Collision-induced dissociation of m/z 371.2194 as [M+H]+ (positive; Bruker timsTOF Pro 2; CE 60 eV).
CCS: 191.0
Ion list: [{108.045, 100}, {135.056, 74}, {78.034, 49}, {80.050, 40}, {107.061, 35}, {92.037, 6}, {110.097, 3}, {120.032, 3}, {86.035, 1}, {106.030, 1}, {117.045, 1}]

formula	C19H26N6O2
smiles	CNc1ncccc1C(=O)N1CCC(C2CC2)C1c1n[nH]c(=O)n1C(C)C
